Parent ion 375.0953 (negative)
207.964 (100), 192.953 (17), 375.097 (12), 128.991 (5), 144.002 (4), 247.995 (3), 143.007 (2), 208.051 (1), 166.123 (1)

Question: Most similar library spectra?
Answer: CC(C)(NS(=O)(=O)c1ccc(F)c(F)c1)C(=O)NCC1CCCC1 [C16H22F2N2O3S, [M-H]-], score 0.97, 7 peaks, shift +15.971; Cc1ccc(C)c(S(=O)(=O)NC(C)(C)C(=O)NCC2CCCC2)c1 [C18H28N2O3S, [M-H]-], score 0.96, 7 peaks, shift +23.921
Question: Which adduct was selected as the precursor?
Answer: [M-H]-
Question: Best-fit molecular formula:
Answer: C16H22ClFN2O3S
Question: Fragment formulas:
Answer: 207.964 C6H4ClFNO2S-; 192.953 C6H3ClFO2S-; 128.991 C6H3ClF-
Question: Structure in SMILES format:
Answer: CC(C)(NS(=O)(=O)c1ccc(F)c(Cl)c1)C(=O)NCC1CCCC1
Question: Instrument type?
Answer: Bruker timsTOF Pro 2
Question: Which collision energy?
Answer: 40 eV
Question: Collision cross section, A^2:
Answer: 186.4
